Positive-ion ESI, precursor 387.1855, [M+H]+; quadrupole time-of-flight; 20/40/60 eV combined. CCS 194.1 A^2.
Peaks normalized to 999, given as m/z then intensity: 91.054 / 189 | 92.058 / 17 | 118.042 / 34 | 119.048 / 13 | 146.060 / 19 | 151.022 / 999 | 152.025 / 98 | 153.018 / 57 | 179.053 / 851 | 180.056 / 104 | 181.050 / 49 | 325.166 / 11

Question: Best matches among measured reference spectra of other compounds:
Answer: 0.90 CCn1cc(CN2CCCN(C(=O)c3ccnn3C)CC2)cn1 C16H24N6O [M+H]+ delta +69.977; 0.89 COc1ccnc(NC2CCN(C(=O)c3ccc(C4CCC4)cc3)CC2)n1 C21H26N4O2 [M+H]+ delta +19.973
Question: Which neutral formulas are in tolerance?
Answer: C11H28FN8O2PS (+1.2 ppm), C20H26N4O2S (+1.5 ppm), C18H33Cl2FO3 (-2.2 ppm), C17H27F5N2S (-8.5 ppm), C14H31N2O8P (-9.3 ppm); 90 CHNOPSFCl formulas within 10 ppm
Question: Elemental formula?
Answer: C20H26N4O2S
Question: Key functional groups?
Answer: amide, thioether, benzene ring, pyrrolidine, pyrazole
Question: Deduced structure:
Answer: CCSCc1ccccc1C(=O)N1CC(C(N)=O)C(c2cnn(C)c2C)C1
